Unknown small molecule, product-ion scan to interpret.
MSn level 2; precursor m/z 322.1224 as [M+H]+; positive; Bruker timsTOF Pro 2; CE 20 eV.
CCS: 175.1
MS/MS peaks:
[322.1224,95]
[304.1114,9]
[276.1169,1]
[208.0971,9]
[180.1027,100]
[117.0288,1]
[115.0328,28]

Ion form [M+H]+; neutral M computed as 322.1224 - 1.0073 = 321.1151.
Elemental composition C15H19N3O3S (+1.3 ppm, RDBE 8), picked from 50 formulas within 10 ppm.
Product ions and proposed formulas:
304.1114 C15H18N3O2S+, loss of water (H2O)
208.0971 C11H14NO3+, loss of C4H6N2S
180.1027 C10H14NO2+, loss of C5H6N2OS
115.0328 C4H7N2S+, loss of C11H13NO3
For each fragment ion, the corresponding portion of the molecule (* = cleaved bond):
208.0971 *C(=O)C(C)N1C(=O)C2CCCCC2C1=O
180.1027 *C(C)N1C(=O)C2CCCCC2C1=O
115.0328 *Nc1ncc(C)s1
The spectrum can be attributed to (2S)-2-(1,3-dioxo-octahydro-1H-isoindol-2-yl)-N-(5-methyl-1,3-thiazol-2-yl)propanamide, C15H19N3O3S, Cc1cnc(NC(=O)C(C)N2C(=O)C3CCCCC3C2=O)s1.
